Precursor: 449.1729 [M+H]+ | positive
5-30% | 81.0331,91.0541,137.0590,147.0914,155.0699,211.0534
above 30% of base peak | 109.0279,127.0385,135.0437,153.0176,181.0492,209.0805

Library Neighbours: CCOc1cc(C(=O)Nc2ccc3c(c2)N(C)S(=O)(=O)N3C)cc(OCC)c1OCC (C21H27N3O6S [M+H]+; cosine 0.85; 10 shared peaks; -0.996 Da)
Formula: C22H28N2O6S
Smiles: CCOc1cc(C(=O)Nc2ccc(N3CCCS3(=O)=O)cc2)cc(OCC)c1OCC
Instrument: Orbitrap ID-X
Collision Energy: NCE 60%
